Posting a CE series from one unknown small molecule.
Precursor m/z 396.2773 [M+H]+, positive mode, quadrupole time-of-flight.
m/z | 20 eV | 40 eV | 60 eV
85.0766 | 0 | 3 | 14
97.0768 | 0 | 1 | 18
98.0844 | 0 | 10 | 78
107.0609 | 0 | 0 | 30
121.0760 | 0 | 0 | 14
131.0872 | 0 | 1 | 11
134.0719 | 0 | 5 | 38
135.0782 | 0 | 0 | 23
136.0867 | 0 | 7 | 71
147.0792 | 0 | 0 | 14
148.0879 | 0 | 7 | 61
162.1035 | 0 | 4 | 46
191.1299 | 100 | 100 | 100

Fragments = 191.1299 C10H15N4+; 162.1035 C9H12N3+; 148.0879 C8H10N3+; 147.0792 C10H11O+; 136.0867 C7H10N3+; 134.0719 C7H8N3+; 131.0872 C10H11+; 98.0844 C5H10N2+
Formula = C23H33N5O
Smiles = CN1CCN(c2ncc(CN(CCCO)C3CCCc4ccccc43)cn2)CC1
